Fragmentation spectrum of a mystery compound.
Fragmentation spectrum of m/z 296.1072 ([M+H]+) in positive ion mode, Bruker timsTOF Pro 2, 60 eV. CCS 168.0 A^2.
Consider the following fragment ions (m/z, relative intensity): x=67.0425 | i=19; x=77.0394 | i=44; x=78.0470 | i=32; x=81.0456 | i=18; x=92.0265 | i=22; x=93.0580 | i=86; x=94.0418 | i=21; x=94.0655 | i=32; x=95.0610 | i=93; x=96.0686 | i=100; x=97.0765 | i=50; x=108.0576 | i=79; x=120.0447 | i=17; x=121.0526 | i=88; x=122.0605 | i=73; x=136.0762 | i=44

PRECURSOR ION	C13H18N3O3S+
FRAGMENTS	122.0605 C7H8NO+; 121.0526 C7H7NO+; 96.0686 C5H8N2+; 95.0610 C5H7N2+; 93.0580 C6H7N+
FORMULA	C13H17N3O3S
GROUPS	methoxy; aniline nitrogen; sulfonamide; benzene ring; pyrazole
SMILES	COc1ccc(N(C)S(=O)(=O)c2c(C)n[nH]c2C)cc1
